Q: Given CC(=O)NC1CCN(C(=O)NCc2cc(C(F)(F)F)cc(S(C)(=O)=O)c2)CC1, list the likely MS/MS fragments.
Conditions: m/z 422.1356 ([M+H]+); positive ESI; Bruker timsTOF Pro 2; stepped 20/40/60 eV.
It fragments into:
84.081,9[C5H10N+] 99.056,17[C4H7N2O+] 126.092,5[C7H12NO+] 127.087,45[C6H11N2O+] 143.119,3[C7H15N2O+] 169.098,100
380.125,5[C15H21F3N3O3S+] 422.136,42[C17H23F3N3O4S+]
CCS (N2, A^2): 218.6
